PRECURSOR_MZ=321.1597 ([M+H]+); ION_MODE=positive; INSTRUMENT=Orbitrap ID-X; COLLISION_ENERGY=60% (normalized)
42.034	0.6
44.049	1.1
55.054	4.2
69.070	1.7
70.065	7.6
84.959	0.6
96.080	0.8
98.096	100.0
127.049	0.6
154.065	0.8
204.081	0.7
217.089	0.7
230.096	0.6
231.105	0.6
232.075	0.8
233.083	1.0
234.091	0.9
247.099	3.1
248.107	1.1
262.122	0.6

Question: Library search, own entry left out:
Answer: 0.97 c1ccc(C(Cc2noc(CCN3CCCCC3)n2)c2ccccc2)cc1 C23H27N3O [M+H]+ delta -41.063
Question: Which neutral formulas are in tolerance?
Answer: C20H20N2O2 (-0.2 ppm), C11H22FN6O2P (-0.5 ppm), C13H20N8S (-2.3 ppm), C14H26Cl2N4 (-3.2 ppm), C9H23ClF2N6O2 (-4.6 ppm); 18 CHNOPSFCl formulas within 5 ppm
Question: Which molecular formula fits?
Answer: C20H20N2O2
Question: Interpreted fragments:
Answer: 247.099 C17H13NO+, 98.096 C6H12N+, 70.065 C4H8N+, 55.054 C4H7+
Question: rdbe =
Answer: 12
Question: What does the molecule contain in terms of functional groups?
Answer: amide; ketone; tertiary amine; benzene ring; piperidine
Question: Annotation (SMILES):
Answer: O=C(CN1CCCCC1)Nc1cccc2c1C(=O)c1ccccc1-2
